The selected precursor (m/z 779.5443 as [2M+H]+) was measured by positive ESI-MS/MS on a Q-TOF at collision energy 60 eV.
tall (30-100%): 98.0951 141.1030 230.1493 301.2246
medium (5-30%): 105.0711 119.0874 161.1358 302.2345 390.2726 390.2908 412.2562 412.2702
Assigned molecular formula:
C22H35N3O3
Structure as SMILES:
Cc1ccccc1C(NC(=O)N1CCCC(N(C)CC(=O)O)CC1)C(C)(C)C
Common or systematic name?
2-[(1-{[2,2-dimethyl-1-(2-methylphenyl)propyl]carbamoyl}azepan-4-yl)(methyl)amino]acetic acid
